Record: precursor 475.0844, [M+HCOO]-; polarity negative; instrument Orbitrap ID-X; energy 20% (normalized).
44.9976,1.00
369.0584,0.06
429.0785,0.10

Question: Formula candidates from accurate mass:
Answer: C20H19ClN4O3S (-1.0 ppm), C17H20ClFN4O4S (-3.7 ppm), C22H20Cl2F4 (-3.8 ppm); 154 CHNOPSFCl formulas within 5 ppm
Question: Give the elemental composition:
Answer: C20H19ClN4O3S
Question: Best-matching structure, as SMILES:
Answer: c1(C)c(CO)sc2c1C(c1ccc(Cl)cc1)=NC(CC(=O)OC)c1nnc(C)n1-2
